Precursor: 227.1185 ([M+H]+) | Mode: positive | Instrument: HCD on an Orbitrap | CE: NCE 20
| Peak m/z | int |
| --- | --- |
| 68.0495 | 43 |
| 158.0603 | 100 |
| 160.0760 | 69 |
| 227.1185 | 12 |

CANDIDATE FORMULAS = C6H16ClFN6 (+1.4 ppm), C11H15FN2O2 (-2.4 ppm), C14H14N2O (+2.7 ppm), C12H19O2P (-4.6 ppm)
FORMULA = C14H14N2O
RDBE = 9
SMILES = C#CCN(C)Cc1ccc(O)c2ncccc12
